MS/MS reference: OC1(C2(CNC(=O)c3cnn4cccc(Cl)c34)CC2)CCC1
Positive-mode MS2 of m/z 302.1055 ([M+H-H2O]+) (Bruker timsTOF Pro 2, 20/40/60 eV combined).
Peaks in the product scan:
m/z;I(rel);label
79.0546;24;C6H7+
91.0546;29;C7H7+
107.0860;49;C8H11+
116.0374;53;C7H4N2+
123.9956;97;
151.0065;120;C7H4ClN2+
179.0016;999;C8H4ClN2O+
302.1058;98;C16H17ClN3O+
